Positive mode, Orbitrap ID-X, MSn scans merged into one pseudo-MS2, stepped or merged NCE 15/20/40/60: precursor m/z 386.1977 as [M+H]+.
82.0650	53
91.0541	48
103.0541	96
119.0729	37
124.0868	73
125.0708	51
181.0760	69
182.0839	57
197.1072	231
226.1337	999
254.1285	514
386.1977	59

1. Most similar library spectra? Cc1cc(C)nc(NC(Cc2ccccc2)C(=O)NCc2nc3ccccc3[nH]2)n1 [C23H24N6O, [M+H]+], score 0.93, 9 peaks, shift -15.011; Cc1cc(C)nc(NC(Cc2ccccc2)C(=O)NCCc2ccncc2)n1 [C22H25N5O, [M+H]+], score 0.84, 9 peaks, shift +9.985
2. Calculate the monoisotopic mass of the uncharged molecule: 385.1903
3. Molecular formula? C23H23N5O
4. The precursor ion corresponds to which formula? C23H24N5O+
5. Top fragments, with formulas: 254.1285 C15H16N3O+, 226.1337 C14H16N3+, 197.1072 C13H13N2+
6. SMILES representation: Cc1cc(C)nc(NC(Cc2ccccc2)C(=O)Nc2cccc3[nH]ccc23)n1
